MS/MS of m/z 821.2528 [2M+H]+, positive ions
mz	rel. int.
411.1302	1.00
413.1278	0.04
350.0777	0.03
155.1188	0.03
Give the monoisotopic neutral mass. 410.1224. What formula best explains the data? C18H20F2N4O3S. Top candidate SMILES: O=C(NCCO)C1CCN(C(=O)c2csc(Nc3cc(F)cc(F)c3)n2)CC1. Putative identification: 1-{2-[(3,5-difluorophenyl)amino]-1,3-thiazole-4-carbonyl}-N-(2-hydroxyethyl)piperidine-4-carboxamide. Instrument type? Bruker timsTOF Pro 2. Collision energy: 40 eV. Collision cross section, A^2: 265.1.
